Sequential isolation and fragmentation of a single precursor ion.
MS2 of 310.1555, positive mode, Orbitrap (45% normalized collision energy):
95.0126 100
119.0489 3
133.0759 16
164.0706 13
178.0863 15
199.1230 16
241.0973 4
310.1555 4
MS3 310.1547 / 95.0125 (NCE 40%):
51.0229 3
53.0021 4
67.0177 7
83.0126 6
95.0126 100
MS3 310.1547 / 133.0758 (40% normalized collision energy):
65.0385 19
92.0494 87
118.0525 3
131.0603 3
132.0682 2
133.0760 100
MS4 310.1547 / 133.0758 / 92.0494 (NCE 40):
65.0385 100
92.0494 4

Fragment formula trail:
C18H20N3O2+, minus C13H17N3 gives C5H3O2+
C18H20N3O2+, minus C10H11NO2 gives C8H9N2+, minus C2H3N gives C6H6N+
Adduct	[M+H]+
Formula	C18H19N3O2
Smiles	Cn1c(C2CCCCN2C(=O)c2ccco2)nc2ccccc21
